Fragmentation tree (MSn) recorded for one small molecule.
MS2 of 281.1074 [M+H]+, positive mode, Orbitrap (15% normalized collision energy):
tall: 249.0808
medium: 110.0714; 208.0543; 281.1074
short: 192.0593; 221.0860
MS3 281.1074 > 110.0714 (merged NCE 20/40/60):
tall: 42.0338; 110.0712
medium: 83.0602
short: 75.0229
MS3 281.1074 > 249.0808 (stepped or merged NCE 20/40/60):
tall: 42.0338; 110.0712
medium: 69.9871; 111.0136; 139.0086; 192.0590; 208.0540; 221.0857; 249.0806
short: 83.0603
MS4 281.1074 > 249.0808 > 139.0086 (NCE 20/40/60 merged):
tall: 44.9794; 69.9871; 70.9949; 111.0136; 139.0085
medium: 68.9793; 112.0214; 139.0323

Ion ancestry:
C12H17N4O2S+ -(C7H9NO2S)-> C5H8N3+
C12H17N4O2S+ -(CH4O)-> C11H13N4OS+ -(C5H8N3)-> C6H5NOS+
1. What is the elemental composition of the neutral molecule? C12H16N4O2S
2. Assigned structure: COCc1nc(C)c(C(=O)N(C)c2cnn(C)c2)s1
